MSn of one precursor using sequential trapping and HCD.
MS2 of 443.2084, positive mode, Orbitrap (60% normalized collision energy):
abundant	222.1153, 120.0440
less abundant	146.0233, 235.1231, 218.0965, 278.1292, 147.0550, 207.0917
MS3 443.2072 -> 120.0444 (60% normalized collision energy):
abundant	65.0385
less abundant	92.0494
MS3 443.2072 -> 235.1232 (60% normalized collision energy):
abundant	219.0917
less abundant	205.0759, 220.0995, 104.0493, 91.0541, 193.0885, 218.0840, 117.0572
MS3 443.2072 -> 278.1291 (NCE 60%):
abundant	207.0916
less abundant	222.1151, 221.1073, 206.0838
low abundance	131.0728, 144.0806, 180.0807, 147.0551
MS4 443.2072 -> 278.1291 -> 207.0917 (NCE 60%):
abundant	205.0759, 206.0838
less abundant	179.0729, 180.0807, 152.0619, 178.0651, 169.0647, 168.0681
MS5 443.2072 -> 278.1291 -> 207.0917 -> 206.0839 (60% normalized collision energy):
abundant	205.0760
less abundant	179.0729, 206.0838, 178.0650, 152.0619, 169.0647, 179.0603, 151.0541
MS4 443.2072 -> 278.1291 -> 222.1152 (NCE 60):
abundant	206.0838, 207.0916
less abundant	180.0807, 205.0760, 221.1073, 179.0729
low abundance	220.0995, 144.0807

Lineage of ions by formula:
C26H27N4O3+ -(C19H21N3O2)-> C7H6NO+
C26H27N4O3+ -(C10H12N2O3)-> C16H15N2+
C26H27N4O3+ -(C9H11NO2)-> C17H16N3O+ -(C3H5NO)-> C14H11N2+ -(H)-> C14H10N2+
C26H27N4O3+ -(C9H11NO2)-> C17H16N3O+ -(C2H2NO)-> C15H14N2+
Adduct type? [M+H]+. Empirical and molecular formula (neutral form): C26H26N4O3. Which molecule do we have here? ETHYL 2-({[2-(1-METHYL-1H-INDOL-3-YL)-2-(PYRIDIN-3-YL)ETHYL]CARBAMOYL}AMINO)BENZOATE. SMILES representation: C(NC(=O)Nc1ccccc1C(=O)OCC)C(c1cccnc1)c1cn(C)c2ccccc12.
